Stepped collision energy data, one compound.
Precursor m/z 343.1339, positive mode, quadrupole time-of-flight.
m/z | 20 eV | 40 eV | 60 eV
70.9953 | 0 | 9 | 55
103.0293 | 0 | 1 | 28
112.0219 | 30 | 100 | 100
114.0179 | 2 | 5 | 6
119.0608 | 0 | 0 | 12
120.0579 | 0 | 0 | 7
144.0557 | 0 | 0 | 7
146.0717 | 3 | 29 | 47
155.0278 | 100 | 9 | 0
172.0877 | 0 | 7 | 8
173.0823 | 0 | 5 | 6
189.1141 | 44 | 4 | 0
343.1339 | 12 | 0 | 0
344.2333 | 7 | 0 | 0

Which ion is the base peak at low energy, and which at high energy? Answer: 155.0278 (C6H7N2OS+) and 112.0219 (C5H6NS+), respectively.
{"adduct": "[M+H]+", "fragments": "189.1141 C10H13N4+; 155.0278 C6H7N2OS+; 146.0717 C8H8N3+; 119.0608 C7H7N2+; 112.0219 C5H6NS+; 103.0293 C6H3N2+", "formula": "C16H18N6OS", "smiles": "Cc1nc(CNC(=O)N2CCN(c3cc(C#N)ccn3)CC2)cs1"}
